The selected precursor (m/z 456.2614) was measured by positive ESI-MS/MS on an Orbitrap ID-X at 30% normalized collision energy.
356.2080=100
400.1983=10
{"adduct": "[M+H]+", "candidate_formulas": "C25H29N9 (-1.0 ppm), C24H33N5O4 (+1.9 ppm), C20H38FNO9 (+2.3 ppm); 44 CHNOPSFCl formulas within 5 ppm", "formula": "C24H33N5O4", "fragments": "400.1983 C20H26N5O4+, 356.2080 C19H26N5O2+", "groups": "carboxylic acid, tertiary amine, carbamate, benzene ring, piperazine, pyrrolidine, pyrazole", "smiles": "Cc1cc(N2CCN(C3CC(C(=O)O)N(C(=O)OC(C)(C)C)C3)CC2)n(-c2ccccc2)n1"}
